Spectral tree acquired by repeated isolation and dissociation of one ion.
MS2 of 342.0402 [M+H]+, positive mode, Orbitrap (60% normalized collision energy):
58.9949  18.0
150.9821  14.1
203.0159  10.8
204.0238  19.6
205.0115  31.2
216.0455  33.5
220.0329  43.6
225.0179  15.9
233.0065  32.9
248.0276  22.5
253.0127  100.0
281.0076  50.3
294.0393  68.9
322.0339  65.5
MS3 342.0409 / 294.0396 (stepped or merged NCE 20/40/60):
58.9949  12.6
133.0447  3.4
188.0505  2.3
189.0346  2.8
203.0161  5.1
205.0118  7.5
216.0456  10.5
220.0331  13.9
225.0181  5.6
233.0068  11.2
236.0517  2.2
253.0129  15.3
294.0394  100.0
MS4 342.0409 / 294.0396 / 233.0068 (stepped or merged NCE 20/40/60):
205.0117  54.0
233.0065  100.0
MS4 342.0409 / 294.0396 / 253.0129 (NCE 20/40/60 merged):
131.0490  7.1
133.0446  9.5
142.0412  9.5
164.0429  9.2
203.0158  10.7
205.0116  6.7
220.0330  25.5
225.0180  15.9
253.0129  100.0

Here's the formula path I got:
C15H11F3NO3S+, minus CHFO gives C14H10F2NO2S+, minus C2H4FN gives C12H6FO2S+
C15H11F3NO3S+, minus CHFO gives C14H10F2NO2S+, minus C2H3N gives C12H7F2O2S+
What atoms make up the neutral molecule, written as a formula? C15H10F3NO3S. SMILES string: c1(C)cc(O)cc2oc(C(F)(F)F)c(-c3csc(C)n3)c(=O)c12.
